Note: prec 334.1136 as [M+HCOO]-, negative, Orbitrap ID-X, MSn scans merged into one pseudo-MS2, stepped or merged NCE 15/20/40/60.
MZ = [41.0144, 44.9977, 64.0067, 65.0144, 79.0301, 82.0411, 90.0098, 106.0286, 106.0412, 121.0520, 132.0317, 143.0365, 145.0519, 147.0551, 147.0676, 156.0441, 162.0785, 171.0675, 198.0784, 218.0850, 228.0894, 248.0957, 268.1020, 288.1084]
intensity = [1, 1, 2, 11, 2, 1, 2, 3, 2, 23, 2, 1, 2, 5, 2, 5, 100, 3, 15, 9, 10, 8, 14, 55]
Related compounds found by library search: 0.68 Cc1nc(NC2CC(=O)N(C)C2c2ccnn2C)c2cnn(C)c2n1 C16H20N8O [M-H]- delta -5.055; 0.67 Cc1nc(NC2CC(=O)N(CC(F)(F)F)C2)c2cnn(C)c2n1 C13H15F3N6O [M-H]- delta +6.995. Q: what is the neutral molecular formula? C11H14F3N5O. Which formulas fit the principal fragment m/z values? 288.1084 C11H13F3N5O-, 268.1020 C11H12F2N5O-, 248.0957 C11H11FN5O-, 228.0894 C11H10N5O-, 218.0850 C10H9FN5-, 162.0785 C7H8N5-, 156.0441 C8H4N4-, 147.0551 C6H5N5-. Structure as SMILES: Cc1nc(NC(CO)CC(F)(F)F)c2cnn(C)c2n1.
